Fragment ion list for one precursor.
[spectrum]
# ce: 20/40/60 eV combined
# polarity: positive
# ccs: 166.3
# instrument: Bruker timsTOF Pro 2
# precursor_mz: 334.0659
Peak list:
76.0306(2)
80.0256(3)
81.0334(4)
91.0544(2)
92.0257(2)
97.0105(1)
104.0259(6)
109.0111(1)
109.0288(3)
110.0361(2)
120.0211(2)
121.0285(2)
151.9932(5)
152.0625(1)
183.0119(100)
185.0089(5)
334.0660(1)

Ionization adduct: [M+H]+. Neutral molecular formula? C15H12FN3O3S. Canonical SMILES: CS(=O)(=O)c1ccccc1C(=O)Nc1nc2ccc(F)cc2[nH]1.
